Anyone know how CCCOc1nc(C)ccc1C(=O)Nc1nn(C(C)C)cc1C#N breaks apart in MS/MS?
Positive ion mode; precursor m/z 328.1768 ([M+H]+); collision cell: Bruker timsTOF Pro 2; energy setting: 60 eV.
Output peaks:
80.051 32
81.035 2
92.051 2
108.045 50
136.040 100
138.056 4
Collision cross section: 180.0
